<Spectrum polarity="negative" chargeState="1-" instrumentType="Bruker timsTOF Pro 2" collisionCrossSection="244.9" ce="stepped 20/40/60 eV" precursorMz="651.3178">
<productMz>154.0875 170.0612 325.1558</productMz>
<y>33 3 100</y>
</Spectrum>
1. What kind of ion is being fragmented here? [2M-H]-
2. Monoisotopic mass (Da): 326.1630
3. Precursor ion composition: C38H43N4O6-
4. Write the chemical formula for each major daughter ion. 325.1558 C19H21N2O3-; 154.0875 C8H12NO2-
5. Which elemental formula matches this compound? C19H22N2O3
6. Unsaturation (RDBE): 10
7. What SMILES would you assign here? O=C(O)C1C2CCCC2CN1C(=O)CCc1ccc2[nH]ccc2c1
